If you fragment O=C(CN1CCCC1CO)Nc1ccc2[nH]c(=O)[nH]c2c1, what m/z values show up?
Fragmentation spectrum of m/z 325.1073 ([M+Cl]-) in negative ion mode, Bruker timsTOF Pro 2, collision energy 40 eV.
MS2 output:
Low, 0-5%: 145.0392	271.1197 [C14H15N4O2-] | Mid, 5-30%: 121.0413	289.1328 [C14H17N4O3-] | High, 30-100%: 148.0512 [C7H6N3O-]
Ion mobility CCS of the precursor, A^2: 178.9
